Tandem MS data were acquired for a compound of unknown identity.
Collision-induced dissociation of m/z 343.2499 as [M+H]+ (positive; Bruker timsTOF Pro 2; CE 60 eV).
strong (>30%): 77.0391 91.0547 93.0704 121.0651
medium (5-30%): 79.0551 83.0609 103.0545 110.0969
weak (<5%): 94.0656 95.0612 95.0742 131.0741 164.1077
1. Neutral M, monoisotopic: 342.2420
2. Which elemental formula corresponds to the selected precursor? C20H31N4O+
3. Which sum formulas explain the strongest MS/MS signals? 121.0651 C8H9O+; 93.0704 C7H9+; 91.0547 C7H7+
4. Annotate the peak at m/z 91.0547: C7H7+
5. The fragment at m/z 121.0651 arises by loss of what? C12H22N4
6. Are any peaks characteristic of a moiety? 91.0547 = benzyl/tropylium, 77.0391 = phenyl
7. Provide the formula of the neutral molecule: C20H30N4O
8. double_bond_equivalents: 8
9. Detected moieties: alcohol, tertiary amine, benzene ring, piperidine, imidazole
10. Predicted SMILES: CN(Cc1ccc(CO)cc1)CC1CCCN(C)C1c1cncn1C
